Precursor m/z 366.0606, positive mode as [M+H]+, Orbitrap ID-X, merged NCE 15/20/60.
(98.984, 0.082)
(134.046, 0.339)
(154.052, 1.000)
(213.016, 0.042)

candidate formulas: C11H21ClFNO5S2 (-0.1 ppm), C10H13FN5O7P (-0.9 ppm), C12H8F5N5O3 (-3.9 ppm); 66 CHNOPSFCl formulas within 5 ppm
formula: C10H13FN5O7P
groups: alcohol, phosphate, imidazole, pyrimidine, aryl fluoride
smiles: Nc1nc(F)nc2c1ncn2C1OC(COP(=O)(O)O)C(O)C1O
name: fludarabine phosphate
